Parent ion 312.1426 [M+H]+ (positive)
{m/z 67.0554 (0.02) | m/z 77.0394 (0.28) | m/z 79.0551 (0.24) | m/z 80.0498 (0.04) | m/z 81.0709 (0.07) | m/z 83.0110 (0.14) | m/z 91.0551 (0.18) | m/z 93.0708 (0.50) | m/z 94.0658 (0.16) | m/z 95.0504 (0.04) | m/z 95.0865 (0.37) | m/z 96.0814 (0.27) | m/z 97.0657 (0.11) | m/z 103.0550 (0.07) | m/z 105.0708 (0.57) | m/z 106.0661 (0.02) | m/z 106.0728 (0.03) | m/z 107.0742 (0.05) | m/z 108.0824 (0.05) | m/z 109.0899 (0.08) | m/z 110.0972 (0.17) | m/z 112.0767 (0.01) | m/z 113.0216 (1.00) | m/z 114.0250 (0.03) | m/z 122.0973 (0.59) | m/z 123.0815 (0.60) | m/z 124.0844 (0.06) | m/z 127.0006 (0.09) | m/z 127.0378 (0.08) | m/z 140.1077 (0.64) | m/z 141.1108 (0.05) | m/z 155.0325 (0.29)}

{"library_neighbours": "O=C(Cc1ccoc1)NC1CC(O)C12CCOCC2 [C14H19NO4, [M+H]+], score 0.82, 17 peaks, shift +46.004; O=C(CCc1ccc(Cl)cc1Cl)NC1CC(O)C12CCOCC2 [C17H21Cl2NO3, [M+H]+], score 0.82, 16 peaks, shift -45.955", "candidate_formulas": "C13H20F3NO4 (+2.8 ppm), C13H24Cl2FN3 (+7.0 ppm), C10H20F2N5O2P (+9.8 ppm); 27 CHNOPSFCl formulas within 10 ppm", "formula": "C13H20F3NO4", "smiles": "C1CC2(CCO1)C(O)CC2NC(=O)CCOCC(F)(F)F", "instrument": "Bruker timsTOF Pro 2", "collision_energy": "40 eV", "ccs": "160.9"}
